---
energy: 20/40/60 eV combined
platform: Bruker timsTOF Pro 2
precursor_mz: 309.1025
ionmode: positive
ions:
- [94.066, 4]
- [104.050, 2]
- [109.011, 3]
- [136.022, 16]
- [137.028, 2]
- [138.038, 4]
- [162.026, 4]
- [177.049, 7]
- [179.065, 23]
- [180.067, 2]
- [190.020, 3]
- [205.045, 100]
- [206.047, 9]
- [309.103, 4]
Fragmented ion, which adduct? [M+H]+
Theoretical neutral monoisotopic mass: 308.0943
Proposed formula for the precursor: C13H17N4O3S+
What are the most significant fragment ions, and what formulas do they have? 205.045 C10H9N2OS+, 190.020 C9H6N2OS+, 179.065 C9H11N2S+, 177.049 C9H9N2S+, 162.026 C8H6N2S+
m/z 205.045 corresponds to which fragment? C10H9N2OS+
Which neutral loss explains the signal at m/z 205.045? C3H8N2O2
Formula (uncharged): C13H16N4O3S
How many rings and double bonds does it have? 8
What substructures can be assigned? amide, alcohol, thiazole
Enter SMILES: Cc1nc(-c2cc(C(=O)NCC(O)C(N)=O)n(C)c2)cs1
